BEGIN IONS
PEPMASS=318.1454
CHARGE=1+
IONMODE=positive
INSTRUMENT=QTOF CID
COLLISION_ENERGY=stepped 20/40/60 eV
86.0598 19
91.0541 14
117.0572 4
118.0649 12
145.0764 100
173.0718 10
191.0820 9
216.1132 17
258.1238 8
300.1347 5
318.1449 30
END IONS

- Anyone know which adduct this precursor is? [M+H]+
- Elemental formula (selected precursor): C16H20N3O4+
- Interpreted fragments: 300.1347 C16H18N3O3+; 258.1238 C14H16N3O2+; 216.1132 C12H14N3O+; 173.0718 C10H9N2O+; 145.0764 C9H9N2+; 86.0598 C4H8NO+
- Losses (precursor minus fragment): H2O (water) to 300.1347; C2H4O2 (acetic acid) to 258.1238
- what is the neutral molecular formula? C16H19N3O4
- Molecule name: 2-{4-[2-(1-methyl-1H-indazol-3-yl)acetyl]morpholin-3-yl}acetic acid
- Resolved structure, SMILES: Cn1nc(CC(=O)N2CCOCC2CC(=O)O)c2ccccc21
